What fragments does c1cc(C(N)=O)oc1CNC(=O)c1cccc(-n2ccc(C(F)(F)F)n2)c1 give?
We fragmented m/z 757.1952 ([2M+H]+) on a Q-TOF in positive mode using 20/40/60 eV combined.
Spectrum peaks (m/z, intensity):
379.1015 100 C17H14F3N4O3+
362.0748 52 C17H11F3N3O3+
124.0397 21 C6H6NO2+
239.0430 13 C11H6F3N2O+
112.0396 12 C5H6NO2+
359.0952 5 C17H13F2N4O3+
